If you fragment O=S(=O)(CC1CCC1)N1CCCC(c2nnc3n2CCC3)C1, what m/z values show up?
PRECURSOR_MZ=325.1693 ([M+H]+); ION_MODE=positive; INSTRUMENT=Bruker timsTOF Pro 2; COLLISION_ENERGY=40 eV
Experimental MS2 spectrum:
110.0718		19
123.0797		7
124.0873		23
136.0876		67
150.1031		7
160.0875		26
162.1031		17
164.1189		100
176.1188		10
191.1300		40
193.1455		84
221.0862		6
297.1383		4
325.1697		40
